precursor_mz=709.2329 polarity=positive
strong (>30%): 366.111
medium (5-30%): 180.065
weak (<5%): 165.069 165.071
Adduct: [2M+Na]+
Formula: C19H18FNO4
Fragments: 366.111 C19H18FNNaO4+; 180.065 C9H10NO3+
Smiles: O=C(NC1CCCOc2ccc(F)cc21)c1cccc2c1OCCO2
Instrument: Bruker timsTOF Pro 2
Collision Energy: 60 eV
Ccs: 257.5
